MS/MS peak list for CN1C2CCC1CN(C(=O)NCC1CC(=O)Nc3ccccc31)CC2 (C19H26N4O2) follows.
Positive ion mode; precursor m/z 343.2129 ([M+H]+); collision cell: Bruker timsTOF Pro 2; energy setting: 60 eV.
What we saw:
strong (>30%): 141.1396 [C8H17N2+] 113.1080 [C6H13N2+] 98.0967 [C6H12N+] 96.0815 [C6H10N+]
medium (5-30%): 167.1179 [C9H15N2O+] 111.0558 [C5H7N2O+] 118.0652 [C8H8N+] 81.0706 [C6H9+] 99.0559 [C4H7N2O+] 79.0549 [C6H7+] 112.1123 [C7H14N+] 160.0761 [C10H10NO+] 125.0713 [C6H9N2O+] 82.0657 [C5H8N+] 132.0810 [C9H10N+] 152.0946 [C8H12N2O+] 110.0968 [C7H12N+] 142.0651 [C10H8N+] 113.0714 [C5H9N2O+] 115.0550 [C9H7+]
Ion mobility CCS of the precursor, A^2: 176.0
